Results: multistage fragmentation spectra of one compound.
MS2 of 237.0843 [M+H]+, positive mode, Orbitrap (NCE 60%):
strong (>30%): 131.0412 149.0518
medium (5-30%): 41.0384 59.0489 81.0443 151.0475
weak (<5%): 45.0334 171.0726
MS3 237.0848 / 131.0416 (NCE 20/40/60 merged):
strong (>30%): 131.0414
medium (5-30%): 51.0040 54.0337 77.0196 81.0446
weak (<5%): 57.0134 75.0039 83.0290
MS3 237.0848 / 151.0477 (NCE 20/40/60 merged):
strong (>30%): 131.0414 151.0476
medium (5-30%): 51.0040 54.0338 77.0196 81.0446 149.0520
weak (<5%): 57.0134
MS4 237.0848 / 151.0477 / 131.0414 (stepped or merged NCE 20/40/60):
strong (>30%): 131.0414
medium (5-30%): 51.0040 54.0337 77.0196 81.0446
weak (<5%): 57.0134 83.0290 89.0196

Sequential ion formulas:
C9H12F3N2O2+, minus C4H7FO2 gives C5H5F2N2+
C9H12F3N2O2+, minus C4H6O2 gives C5H6F3N2+, minus FH gives C5H5F2N2+
Which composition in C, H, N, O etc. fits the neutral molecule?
C9H11F3N2O2
Structure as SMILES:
Cc1cn(C(C)(C)C(=O)O)nc1C(F)(F)F
